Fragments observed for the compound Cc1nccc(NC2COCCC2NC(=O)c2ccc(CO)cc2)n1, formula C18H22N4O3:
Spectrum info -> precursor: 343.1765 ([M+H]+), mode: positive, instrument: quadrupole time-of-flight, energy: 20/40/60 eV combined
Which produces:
(89.0391,17) (C7H5+); (110.0721,18) (C5H8N3+); (122.0721,10) (C6H8N3+); (135.0451,46) (C8H7O2+); (164.0824,9) (C8H10N3O+); (192.1138,19) (C10H14N3O+); (325.1657,12) (C18H21N4O2+); (343.1770,100) (C18H23N4O3+)
